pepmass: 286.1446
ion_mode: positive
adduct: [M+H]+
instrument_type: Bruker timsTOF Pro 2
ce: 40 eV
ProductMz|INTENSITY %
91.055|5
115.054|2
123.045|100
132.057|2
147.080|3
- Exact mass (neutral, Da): 285.1365
- The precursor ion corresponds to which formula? C17H20NO3+
- What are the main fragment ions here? 147.080 C10H11O+; 123.045 C7H7O2+; 91.055 C7H7+
- Suggest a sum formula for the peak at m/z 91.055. C7H7+
- For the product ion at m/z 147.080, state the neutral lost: C7H9NO2
- What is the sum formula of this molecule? C17H19NO3
- Unsaturation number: 9
- Detected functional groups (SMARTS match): amide; methoxy; benzene ring; furan
- Translate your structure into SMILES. COc1ccc(C2(NC(=O)c3oc(C)cc3C)CC2)cc1
